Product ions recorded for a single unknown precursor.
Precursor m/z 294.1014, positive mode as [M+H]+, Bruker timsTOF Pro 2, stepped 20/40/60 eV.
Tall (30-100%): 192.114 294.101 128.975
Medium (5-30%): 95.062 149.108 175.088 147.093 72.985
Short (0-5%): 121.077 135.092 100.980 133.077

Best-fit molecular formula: C14H16ClN3O2
What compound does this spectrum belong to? 1-(5-chlorofuran-2-carbonyl)-3-(5-methyl-1H-pyrazol-3-yl)piperidine
Molecular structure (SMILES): Cc1cc(C2CCCN(C(=O)c3ccc(Cl)o3)C2)n[nH]1
